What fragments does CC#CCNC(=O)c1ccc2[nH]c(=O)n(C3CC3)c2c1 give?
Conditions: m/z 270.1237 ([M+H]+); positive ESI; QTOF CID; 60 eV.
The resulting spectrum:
ProductMz,height,annotation
130.0530,1000,C8H6N2+
104.0369,484,C6H4N2+
130.0655,440,
132.0324,344,C7H4N2O+
105.0451,295,C6H5N2+
118.0653,292,
103.0543,256,
77.0386,249,C6H5+
91.0544,222,
128.0497,218,
117.0577,204,
158.0478,191,C9H6N2O+
119.0616,178,C7H7N2+
77.0260,169,C5H3N+
92.0509,153,
144.0685,148,C9H8N2+
145.0762,141,C9H9N2+
173.0713,132,C10H9N2O+
171.0559,131,C10H7N2O+
Ion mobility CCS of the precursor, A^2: 167.3
